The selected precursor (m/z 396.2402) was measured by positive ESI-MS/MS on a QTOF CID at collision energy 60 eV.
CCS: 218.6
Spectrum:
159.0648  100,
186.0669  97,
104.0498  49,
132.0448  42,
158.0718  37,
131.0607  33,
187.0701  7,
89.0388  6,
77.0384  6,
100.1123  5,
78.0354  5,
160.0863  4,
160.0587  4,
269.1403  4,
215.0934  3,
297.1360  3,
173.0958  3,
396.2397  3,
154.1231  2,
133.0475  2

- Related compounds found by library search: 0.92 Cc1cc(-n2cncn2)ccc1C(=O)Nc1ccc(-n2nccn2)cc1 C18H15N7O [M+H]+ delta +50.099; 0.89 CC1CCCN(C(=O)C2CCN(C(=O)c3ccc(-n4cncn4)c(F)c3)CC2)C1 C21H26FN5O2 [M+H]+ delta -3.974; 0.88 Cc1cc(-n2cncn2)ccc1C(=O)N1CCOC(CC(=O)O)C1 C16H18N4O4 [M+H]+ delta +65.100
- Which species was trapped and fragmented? [M+H]+
- Candidate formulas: C22H29N5O2 (+2.0 ppm), C19H30F5N3 (-7.8 ppm), C15H34N5O5P (+8.0 ppm); 36 CHNOPSFCl formulas within 10 ppm
- Determine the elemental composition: C22H29N5O2
- Fragment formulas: 186.0669 C10H8N3O+, 159.0648 C8H7N4+, 158.0718 C9H8N3+, 132.0448 C8H6NO+, 104.0498 C7H6N+
- Suggested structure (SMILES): Cc1cc(-n2cncn2)ccc1C(=O)N1CCC(C(=O)N2CCCC(C)C2)CC1
